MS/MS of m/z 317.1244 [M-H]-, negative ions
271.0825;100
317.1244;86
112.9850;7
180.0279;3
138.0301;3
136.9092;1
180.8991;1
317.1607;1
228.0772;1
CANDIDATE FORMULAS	C17H25Cl2F (-0.2 ppm), C14H22O8 (+0.7 ppm), C12H24F2O5S (+1.3 ppm), C15H18N4O4 (-3.5 ppm); 22 CHNOPSFCl formulas within 5 ppm
FORMULA	C15H18N4O4
SMILES	CCOC(=O)N(C)c1c(N)n(Cc2ccccc2)c(=O)[nH]c1=O
INSTRUMENT	Orbitrap ID-X
COLLISION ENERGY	20% (normalized)
